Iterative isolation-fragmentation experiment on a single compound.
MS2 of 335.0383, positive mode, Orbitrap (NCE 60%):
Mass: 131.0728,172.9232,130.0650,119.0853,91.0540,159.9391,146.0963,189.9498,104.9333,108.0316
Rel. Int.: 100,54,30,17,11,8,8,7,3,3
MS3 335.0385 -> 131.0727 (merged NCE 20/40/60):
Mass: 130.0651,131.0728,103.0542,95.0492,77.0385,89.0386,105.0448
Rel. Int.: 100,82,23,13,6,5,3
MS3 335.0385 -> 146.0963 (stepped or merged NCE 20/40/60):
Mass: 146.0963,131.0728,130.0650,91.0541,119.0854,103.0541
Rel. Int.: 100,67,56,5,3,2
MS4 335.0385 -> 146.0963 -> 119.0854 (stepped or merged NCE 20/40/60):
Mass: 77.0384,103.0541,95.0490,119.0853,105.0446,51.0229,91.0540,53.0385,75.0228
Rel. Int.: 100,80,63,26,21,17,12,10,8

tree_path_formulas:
C15H16BrN2O2+ -(C6H7BrNO2)-> C9H9N+
C15H16BrN2O2+ -(C5H4BrNO2)-> C10H12N+ -(CHN)-> C9H11+
Question: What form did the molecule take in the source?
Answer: [M+H]+
Question: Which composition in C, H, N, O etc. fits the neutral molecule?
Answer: C15H15BrN2O2
Question: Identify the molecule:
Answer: 5-bromo-N'-(mesitylmethylene)-2-furohydrazide
Question: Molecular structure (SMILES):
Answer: Cc1cc(C)c(C=NNC(=O)c2ccc(Br)o2)c(C)c1
